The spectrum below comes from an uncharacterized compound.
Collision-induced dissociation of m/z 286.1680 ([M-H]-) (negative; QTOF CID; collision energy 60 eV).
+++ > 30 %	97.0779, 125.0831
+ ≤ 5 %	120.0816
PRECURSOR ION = C15H20N5O-
FORMULA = C15H21N5O
GROUPS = amide, benzene ring
SMILES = CCc1ccc(NC(=O)Cn2nnnc2C(C)(C)C)cc1
NAME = 2-(5-tert-butyl-1H-1,2,3,4-tetrazol-1-yl)-N-(4-ethylphenyl)acetamide
